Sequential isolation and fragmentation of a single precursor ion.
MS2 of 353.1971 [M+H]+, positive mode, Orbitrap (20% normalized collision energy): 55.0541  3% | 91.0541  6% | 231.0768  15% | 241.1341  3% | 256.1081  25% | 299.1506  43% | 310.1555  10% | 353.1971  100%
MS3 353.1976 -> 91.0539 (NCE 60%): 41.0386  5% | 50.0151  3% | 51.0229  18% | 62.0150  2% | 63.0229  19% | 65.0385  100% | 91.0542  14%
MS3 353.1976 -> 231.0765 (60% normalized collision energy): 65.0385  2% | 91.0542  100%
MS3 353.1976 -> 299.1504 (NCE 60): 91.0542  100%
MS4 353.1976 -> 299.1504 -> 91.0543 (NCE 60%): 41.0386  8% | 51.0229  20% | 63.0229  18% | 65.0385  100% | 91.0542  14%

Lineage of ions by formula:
C20H25N4O2+ -(C13H18N4O2)-> C7H7+
C20H25N4O2+ -(C4H6)-> C16H19N4O2+ -(C9H12N4O2)-> C7H7+
Question: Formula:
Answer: C20H24N4O2
Question: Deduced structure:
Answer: O=C(c1cnc(OCc2ccccc2)cn1)N1CCN(CC2CC2)CC1
